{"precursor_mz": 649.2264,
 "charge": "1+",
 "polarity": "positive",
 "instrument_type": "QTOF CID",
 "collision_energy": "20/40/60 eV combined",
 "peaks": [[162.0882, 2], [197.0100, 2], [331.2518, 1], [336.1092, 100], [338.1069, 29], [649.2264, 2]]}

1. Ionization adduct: [2M+Na]+
2. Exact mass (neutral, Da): 313.1193
3. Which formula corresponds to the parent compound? C14H20ClN3O3
4. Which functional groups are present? carboxylic acid, amide, piperidine, pyrazole, aryl chloride
5. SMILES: Cc1c(Cl)c(C(=O)N2CCCCC2CCC(=O)O)nn1C
